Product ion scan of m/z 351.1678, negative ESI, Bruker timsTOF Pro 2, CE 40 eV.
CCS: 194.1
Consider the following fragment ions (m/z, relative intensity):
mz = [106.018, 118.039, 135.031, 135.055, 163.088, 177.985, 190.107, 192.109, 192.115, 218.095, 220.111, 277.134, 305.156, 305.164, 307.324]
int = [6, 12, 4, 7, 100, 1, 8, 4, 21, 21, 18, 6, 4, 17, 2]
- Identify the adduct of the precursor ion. [M+HCOO]-
- Give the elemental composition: C15H22N4O3
- Fragment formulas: 305.164 C15H21N4O3-, 220.111 C11H14N3O2-, 218.095 C11H12N3O2-, 192.115 C10H14N3O-, 163.088 C9H11N2O-, 135.055 C7H7N2O-, 118.039 C6H4N3-, 106.018 C5H2N2O-
- Identify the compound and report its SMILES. CCCNC(=O)C1CCCN(C(=O)c2ccc(=O)n(C)n2)C1
